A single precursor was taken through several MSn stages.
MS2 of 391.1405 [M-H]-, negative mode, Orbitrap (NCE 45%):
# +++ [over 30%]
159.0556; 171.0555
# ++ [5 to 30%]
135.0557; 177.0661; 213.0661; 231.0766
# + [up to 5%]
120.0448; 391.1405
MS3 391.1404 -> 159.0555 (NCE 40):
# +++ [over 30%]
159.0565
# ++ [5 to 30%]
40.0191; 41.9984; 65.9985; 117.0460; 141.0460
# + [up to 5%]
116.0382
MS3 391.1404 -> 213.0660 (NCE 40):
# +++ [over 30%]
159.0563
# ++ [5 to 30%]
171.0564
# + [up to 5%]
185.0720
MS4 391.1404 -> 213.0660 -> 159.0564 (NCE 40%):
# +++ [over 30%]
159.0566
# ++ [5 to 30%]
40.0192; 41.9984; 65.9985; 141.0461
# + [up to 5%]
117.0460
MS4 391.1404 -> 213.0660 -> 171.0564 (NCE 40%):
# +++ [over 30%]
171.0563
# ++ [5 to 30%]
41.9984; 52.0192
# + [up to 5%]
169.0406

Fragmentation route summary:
C21H19N4O4- -(C12H12N2O3)-> C9H7N2O-
C21H19N4O4- -(C9H10N2O2)-> C12H9N2O2- -(C3H2O)-> C9H7N2O-
C21H19N4O4- -(C9H10N2O2)-> C12H9N2O2- -(C2H2O)-> C10H7N2O-
{"formula": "C21H20N4O4", "smiles": "CN1C(=O)COc2cc(NC(=O)CCCc3nc(=O)c4ccccc4[nH]3)ccc21"}
